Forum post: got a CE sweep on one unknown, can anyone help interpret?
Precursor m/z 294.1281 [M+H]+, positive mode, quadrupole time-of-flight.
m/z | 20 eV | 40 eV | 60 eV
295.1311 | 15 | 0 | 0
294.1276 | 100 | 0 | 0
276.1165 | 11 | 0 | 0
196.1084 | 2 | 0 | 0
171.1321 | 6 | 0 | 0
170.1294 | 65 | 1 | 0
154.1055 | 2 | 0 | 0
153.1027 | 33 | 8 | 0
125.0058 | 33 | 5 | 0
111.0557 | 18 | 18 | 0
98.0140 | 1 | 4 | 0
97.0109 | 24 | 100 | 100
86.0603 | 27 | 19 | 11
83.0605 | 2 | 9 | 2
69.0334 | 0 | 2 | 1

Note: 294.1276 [C14H20N3O2S+] is the top peak at low CE, replaced by 97.0109 [C5H5S+] once the energy is high.
- Which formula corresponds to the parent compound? C14H19N3O2S
- Enter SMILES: CC(C)c1noc(CCCNC(=O)Cc2cccs2)n1
